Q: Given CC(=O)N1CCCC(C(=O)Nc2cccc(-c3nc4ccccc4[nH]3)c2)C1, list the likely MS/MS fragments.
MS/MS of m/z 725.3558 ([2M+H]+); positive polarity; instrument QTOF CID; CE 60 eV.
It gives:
abundant (over 30%):
363.183 [C21H23N4O2+]
less abundant (5 to 30%):
112.075 [C6H10NO+],210.103 [C13H12N3+],321.171 [C19H21N4O+]
low abundance (up to 5%):
154.086 [C8H12NO2+]
Ion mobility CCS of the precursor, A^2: 253.4
